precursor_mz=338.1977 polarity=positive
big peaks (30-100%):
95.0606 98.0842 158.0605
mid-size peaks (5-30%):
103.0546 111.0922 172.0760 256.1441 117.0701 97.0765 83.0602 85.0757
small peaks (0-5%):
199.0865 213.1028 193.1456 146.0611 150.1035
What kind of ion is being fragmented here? [M+H]+. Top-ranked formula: C19H23N5O. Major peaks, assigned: 158.0605 C10H8NO+, 98.0842 C5H10N2+, 95.0606 C5H7N2+. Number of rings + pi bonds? 11. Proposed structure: c1(CN2CCN(Cc3nccn3C)CC2)ncc(-c2ccccc2)o1. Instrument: Bruker timsTOF Pro 2. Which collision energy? 40 eV. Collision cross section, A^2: 183.2.
